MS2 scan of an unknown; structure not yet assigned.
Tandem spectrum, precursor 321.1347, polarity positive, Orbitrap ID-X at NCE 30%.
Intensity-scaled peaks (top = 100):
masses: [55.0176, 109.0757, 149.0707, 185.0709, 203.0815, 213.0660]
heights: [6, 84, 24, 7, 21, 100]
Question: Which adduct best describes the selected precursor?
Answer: [M+H]+
Question: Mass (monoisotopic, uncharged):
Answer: 320.1273
Question: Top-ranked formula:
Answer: C18H16N4O2
Question: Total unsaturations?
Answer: 13
Question: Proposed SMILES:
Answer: Cc1cccnc1NC(=O)Cn1cnc(-c2ccccc2)cc1=O
